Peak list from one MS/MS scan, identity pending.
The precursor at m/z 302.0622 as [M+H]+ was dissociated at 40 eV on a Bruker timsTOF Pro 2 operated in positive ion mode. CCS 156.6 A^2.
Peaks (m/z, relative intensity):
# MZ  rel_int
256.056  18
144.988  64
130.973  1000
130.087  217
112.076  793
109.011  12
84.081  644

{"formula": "C13H16ClNO3S", "groups": "carboxylic acid; amide; piperidine; thiophene; aryl chloride", "smiles": "O=C(O)C1CCCN(C(=O)CCc2cc(Cl)cs2)C1", "name": "1-[3-(4-chlorothiophen-2-yl)propanoyl]piperidine-3-carboxylic acid"}
